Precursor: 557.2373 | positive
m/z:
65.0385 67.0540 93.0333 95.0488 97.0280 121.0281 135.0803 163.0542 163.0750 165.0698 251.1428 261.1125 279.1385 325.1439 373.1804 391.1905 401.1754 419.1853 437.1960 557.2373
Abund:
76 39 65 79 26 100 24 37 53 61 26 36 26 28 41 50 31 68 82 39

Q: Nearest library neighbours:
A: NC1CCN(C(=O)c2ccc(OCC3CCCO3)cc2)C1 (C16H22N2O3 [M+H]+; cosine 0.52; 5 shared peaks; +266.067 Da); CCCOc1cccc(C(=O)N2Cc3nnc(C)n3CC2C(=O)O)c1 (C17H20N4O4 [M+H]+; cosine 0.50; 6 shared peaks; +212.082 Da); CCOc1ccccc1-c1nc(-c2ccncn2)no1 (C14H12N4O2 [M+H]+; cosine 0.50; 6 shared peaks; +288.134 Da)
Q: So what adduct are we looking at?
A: [M+H-H2O]+
Q: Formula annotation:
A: C30H38O11
Q: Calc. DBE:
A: 12
Q: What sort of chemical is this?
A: Lipids and lipid-like molecules > Prenol lipids
Q: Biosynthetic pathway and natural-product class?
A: Terpenoids > Triterpenoids
Q: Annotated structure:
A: C1(=O)C(OC(C)=O)C2(C)C(c3ccoc3)CC(=O)C2C2(C)C(O)CC3C4(C)C(O)OCC3(C(O)CC4OC(C)=O)C12
Q: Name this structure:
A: Isochuanliansu
Q: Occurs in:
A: Melia azedarach
Q: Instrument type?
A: Orbitrap ID-X, MSn scans merged into one pseudo-MS2
Q: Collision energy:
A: stepped or merged NCE 20/30/40/60
